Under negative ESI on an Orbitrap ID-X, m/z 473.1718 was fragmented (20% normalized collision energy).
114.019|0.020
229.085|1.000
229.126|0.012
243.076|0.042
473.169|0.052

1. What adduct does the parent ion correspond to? [M-H]-
2. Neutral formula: C27H26N2O6
3. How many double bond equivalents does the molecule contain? 16
4. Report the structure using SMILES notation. N(C(=O)COc1ccc2c3c(c(=O)oc2c1C)CCCC3)C(Cc1c[nH]c2ccccc12)C(=O)O
5. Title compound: EiM07-17243
